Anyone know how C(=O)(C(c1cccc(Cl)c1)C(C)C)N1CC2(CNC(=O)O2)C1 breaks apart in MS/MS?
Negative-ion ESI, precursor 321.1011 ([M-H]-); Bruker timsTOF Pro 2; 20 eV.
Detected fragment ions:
strong (>30%): 167.0635 [C10H12Cl-] 321.1013 [C16H18ClN2O3-]
medium (5-30%): 98.0250 [C4H4NO2-] 110.0254 [C5H4NO2-] 127.0511 [C5H7N2O2-] 153.0303 [C6H5N2O3-] 224.0847 [C12H15ClNO-] 278.0961 [C15H17ClNO2-]
weak (<5%): 154.0378 [C6H6N2O3-] 250.0638 [C13H13ClNO2-]
Ion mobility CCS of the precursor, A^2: 176.3
